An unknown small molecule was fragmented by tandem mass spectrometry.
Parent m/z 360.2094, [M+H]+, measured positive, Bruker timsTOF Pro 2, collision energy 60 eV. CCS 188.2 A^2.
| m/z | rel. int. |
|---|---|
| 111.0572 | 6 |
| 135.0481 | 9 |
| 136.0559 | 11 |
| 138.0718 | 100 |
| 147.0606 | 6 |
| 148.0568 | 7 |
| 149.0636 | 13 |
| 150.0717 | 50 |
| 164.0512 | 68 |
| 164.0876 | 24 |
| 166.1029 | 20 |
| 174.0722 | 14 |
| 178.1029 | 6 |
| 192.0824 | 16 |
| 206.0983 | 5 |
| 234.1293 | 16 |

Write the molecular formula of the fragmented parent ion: C20H27FN3O2+. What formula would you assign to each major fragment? 164.0512 C9H7FNO+; 150.0717 C9H9FN+; 138.0718 C8H9FN+. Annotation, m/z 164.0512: C9H7FNO+. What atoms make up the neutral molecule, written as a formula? C20H26FN3O2. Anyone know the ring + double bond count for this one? 9. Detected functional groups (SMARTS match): amide, benzene ring, aryl fluoride. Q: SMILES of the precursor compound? Cc1ccc(F)c2c1N(C(=O)CCCc1nc(C(C)(C)C)no1)CCC2.
